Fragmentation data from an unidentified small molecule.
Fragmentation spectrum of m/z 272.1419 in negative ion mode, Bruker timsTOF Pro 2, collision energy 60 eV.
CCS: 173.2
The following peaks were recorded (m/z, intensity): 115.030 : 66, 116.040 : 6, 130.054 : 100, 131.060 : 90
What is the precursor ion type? [M-H]-. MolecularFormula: C15H19N3O2. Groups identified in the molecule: amide; alcohol; benzene ring; piperidine; imidazole. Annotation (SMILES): Cc1nc2c(C(=O)N3CCC(CO)CC3)cccc2[nH]1.
